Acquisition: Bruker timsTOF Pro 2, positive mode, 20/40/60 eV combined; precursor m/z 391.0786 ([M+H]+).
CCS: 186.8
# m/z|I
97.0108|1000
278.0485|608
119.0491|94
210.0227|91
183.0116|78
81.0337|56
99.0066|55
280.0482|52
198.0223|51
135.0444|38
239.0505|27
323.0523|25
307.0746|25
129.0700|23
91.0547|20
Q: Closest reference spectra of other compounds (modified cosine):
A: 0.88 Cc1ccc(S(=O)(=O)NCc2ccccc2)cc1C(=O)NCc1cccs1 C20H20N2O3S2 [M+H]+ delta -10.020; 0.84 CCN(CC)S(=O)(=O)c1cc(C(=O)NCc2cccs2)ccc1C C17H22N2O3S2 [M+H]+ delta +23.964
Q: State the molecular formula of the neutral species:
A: C18H18N2O4S2
Q: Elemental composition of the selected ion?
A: C18H19N2O4S2+
Q: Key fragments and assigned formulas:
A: 278.0485 C13H12NO4S+; 119.0491 C8H7O+; 97.0108 C5H5S+
Q: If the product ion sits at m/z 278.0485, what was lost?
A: C5H7NS
Q: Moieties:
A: amide; sulfonamide; benzene ring; furan; thiophene
Q: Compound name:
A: 5-{[(furan-2-yl)methyl]sulfamoyl}-2-methyl-N-[(thiophen-2-yl)methyl]benzamide
Q: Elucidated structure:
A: Cc1ccc(S(=O)(=O)NCc2ccco2)cc1C(=O)NCc1cccs1
